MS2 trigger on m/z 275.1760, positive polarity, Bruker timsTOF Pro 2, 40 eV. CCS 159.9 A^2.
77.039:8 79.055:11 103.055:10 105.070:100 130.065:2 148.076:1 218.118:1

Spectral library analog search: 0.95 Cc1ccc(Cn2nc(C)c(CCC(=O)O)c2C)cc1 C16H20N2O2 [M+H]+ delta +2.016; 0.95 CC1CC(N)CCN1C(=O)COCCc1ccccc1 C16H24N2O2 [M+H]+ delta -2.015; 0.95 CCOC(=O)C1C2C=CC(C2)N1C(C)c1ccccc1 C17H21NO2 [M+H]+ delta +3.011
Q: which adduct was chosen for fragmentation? [M+H]+
Monoisotopic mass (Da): 274.1681
Elemental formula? C16H22N2O2
Which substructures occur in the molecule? urea, benzene ring
Suggested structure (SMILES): O=C(NC1CC1)N(CCc1ccccc1)C1CCOC1
